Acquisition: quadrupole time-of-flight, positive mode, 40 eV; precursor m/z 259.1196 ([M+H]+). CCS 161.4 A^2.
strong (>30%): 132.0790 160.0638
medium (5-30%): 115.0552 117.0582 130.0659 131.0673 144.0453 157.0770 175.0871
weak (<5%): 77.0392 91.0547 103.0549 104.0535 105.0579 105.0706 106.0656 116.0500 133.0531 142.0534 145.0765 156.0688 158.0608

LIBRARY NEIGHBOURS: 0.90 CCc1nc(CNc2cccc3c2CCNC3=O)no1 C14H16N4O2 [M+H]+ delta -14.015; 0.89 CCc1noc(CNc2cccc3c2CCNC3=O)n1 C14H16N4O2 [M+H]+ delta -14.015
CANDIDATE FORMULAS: C7H20Cl2N6 (-1.3 ppm), C13H14N4O2 (+2.5 ppm), C8H15ClN8 (+5.8 ppm), C8H20FN2O4P (-8.3 ppm), C10H20F2O3S (+8.5 ppm); 16 CHNOPSFCl formulas within 10 ppm
FORMULA: C13H14N4O2
RDBE: 9
SMILES: Cc1nc(CNc2cccc3c2CCNC3=O)no1
